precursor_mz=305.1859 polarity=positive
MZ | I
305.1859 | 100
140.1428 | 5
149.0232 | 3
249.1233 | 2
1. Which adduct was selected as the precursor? [M+H]+
2. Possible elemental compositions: C17H24N2O3 (-0.2 ppm), C15H26F2N2S (+0.5 ppm), C10H24N8OS (-2.5 ppm), C11H25N6O2P (+3.2 ppm); 8 CHNOPSFCl formulas within 5 ppm
3. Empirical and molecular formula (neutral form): C17H24N2O3
4. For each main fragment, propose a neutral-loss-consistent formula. 149.0232 C8H5O3+, 140.1428 C9H18N+
5. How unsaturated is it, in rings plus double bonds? 7
6. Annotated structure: CC(C)N1CCC(CNC(=O)c2ccc3c(c2)OCO3)CC1
7. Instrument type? Orbitrap ID-X
8. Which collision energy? NCE 20
